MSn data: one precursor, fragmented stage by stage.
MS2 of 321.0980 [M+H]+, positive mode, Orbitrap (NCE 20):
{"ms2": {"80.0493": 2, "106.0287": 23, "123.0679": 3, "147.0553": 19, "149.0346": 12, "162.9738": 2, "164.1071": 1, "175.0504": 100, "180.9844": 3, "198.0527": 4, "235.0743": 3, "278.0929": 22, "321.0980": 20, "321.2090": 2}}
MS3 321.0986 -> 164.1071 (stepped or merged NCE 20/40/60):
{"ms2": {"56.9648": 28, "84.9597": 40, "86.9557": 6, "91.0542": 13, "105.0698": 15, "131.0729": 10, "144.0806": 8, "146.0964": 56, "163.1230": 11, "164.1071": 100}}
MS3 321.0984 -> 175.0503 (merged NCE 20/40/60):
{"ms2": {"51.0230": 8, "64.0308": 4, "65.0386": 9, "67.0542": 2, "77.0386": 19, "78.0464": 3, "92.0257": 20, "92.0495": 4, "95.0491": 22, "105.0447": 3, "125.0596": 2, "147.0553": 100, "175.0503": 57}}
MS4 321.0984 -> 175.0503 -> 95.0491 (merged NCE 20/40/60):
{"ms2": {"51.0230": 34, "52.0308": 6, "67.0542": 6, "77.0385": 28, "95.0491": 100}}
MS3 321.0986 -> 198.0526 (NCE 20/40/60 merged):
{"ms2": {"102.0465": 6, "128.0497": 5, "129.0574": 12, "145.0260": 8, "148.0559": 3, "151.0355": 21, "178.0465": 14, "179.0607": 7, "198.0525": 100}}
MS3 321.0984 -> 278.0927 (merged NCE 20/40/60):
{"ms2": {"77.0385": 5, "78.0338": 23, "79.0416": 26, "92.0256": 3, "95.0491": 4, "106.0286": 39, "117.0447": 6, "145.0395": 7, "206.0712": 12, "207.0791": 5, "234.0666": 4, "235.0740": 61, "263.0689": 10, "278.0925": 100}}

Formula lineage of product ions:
C17H13N4O3+ -(C8H6N2O)-> C9H7N2O2+ -(C3N2O)-> C6H7O+
C17H13N4O3+ -(CHNO)-> C16H12N3O2+
Which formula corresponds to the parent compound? C17H12N4O3
Structure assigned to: 3-{3-[3-(4-methoxyphenyl)-1,2,4-oxadiazol-5-yl]-1,2-oxazol-5-yl}pyridine
Write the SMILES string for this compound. c1c(-c2nc(-c3ccc(OC)cc3)no2)noc1-c1cccnc1
